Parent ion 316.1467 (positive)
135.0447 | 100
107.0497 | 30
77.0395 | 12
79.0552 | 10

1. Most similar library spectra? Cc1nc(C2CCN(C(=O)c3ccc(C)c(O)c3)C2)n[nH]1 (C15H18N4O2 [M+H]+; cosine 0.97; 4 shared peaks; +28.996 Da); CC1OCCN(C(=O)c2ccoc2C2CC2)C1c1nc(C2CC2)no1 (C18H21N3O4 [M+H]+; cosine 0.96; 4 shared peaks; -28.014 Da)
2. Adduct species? [M+H]+
3. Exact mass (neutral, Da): 315.1383
4. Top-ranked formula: C17H18FN3O2
5. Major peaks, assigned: 135.0447 C8H7O2+
6. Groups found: amide, phenol, benzene ring, pyridine, piperazine, aryl fluoride
7. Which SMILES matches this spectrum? Cc1ccc(C(=O)N2CCN(c3ccc(F)cn3)CC2)cc1O
8. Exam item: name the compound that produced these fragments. 5-[4-(5-fluoropyridin-2-yl)piperazine-1-carbonyl]-2-methylphenol
9. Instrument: Bruker timsTOF Pro 2
10. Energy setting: 40 eV
11. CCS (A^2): 170.3
